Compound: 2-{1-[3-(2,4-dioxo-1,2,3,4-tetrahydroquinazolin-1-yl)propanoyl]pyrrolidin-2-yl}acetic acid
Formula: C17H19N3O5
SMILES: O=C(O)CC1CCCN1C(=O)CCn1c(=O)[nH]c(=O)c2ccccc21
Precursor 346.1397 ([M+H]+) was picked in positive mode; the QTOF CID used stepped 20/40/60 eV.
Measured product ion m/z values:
strong (>30%): 132.0453 166.0872 217.0612
medium (5-30%): 70.0658 124.0765 130.0869 146.0246 163.0512 175.0511 328.1291 346.1405
weak (<5%): 184.0974
Collision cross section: 178.0
